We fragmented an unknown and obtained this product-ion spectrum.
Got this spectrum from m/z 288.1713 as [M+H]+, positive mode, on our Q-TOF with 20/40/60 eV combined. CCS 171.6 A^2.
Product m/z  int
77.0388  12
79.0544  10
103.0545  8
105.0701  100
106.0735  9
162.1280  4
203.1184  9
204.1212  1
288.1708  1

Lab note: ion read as [M+H]+, so M = 288.1713 - 1.0073 = 287.1640 Da.
At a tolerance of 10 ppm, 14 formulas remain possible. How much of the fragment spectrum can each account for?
C13H22FN3O3 -1.7 ppm, 88%
C16H21N3O2 +2.3 ppm, 99%
C11H22ClN7 +5.2 ppm, 88%
C9H18FN9O +7.6 ppm, 93%
Formula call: C16H21N3O2 | +2.3 ppm | RDBE 8
Fragment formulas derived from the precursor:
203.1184 C12H15N2O+, loss of C4H7NO
162.1280 C11H16N+, loss of C5H6N2O2
105.0701 C8H9+, loss of C8H13N3O2
103.0545 C8H7+, loss of C8H15N3O2
79.0544 C6H7+, loss of C10H15N3O2
77.0388 C6H5+, loss of C10H17N3O2; phenyl
Substructures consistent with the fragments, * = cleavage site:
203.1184 *NC(=O)C(C)N(C)Cc1ccc(C)cc1
162.1280 *C(C)N(C)Cc1ccc(C)cc1
105.0701 *Cc1ccc(C)cc1
103.0545 *Cc1ccc(C)cc1
Answer: C16H21N3O2, Cc1ccc(CN(C)C(C)C(=O)Nc2cc(C)no2)cc1
